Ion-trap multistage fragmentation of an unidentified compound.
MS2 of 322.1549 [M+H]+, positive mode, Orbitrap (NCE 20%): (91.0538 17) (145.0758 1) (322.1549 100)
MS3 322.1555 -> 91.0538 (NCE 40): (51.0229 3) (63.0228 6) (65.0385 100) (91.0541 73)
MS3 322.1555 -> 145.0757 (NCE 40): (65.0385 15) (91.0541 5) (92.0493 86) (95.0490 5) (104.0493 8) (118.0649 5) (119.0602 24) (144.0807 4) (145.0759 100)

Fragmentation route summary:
C19H20N3O2+ -(C12H13N3O2)-> C7H7+
C19H20N3O2+ -(C10H11NO2)-> C9H9N2+
FORMULA	C19H19N3O2
SMILES	O=C(COCc1ccccc1)N1CC(n2cnc3ccccc32)C1
